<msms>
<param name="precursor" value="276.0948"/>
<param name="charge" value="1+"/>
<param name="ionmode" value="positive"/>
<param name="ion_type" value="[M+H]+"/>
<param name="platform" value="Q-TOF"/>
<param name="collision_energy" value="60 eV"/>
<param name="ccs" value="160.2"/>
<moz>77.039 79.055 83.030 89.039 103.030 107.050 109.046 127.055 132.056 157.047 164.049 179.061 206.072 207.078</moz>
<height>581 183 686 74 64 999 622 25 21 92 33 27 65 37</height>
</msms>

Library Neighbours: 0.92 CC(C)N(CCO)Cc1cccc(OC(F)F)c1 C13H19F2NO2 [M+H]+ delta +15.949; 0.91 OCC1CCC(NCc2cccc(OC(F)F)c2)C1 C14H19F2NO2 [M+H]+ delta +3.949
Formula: C14H11F2N3O
Smiles: N#Cc1ccnc(NCc2cccc(OC(F)F)c2)c1
